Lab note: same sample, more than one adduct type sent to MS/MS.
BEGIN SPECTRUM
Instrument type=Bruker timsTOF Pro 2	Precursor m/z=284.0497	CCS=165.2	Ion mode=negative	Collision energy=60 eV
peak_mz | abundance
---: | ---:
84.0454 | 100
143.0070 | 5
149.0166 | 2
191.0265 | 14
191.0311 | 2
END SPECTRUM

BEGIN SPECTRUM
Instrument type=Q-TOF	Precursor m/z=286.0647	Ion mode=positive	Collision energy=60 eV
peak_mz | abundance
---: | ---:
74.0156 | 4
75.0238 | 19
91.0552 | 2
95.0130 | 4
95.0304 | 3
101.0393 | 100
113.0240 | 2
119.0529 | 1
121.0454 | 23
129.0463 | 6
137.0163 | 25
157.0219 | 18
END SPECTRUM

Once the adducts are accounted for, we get 285.0570 from 284.0497 as [M-H]-; 285.0574 from 286.0647 as [M+H]+.
What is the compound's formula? C13H13ClFNO3
Determine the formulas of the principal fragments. from the [M-H]- precursor, 143.0070 C7H5ClF-, 84.0454 C4H6NO-
Output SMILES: C1CC1(C(=O)O)C(=O)NCCc1c(F)cccc1Cl
Name: 1-{[2-(2-chloro-6-fluorophenyl)ethyl]carbamoyl}cyclopropane-1-carboxylic acid
